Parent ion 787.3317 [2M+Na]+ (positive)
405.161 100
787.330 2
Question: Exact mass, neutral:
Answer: 382.1704
Question: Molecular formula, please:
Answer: C19H24F2N2O4
Question: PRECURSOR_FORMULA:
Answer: C38H48F4N4NaO8+
Question: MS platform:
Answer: Bruker timsTOF Pro 2
Question: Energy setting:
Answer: stepped 20/40/60 eV
Question: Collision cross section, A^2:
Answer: 267.8
